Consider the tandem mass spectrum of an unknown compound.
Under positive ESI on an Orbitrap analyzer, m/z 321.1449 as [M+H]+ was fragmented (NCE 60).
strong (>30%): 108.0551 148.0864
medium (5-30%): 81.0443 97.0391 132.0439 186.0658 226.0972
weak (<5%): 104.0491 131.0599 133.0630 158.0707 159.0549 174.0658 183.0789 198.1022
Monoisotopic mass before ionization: 320.1386
Which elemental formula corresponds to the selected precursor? C17H17N6O+
Top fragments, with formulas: 148.0864 C8H10N3+; 132.0439 C8H6NO+; 108.0551 C5H6N3+
Q: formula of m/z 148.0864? C8H10N3+
Assign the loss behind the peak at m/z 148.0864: C9H7N3O
Formula: C17H16N6O
Unsaturation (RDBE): 13
Substructure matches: aniline nitrogen; pyridine; pyrimidine
Annotation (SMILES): O=c1ccc(-c2ccncc2)nn1CC1CN(c2ncccn2)C1
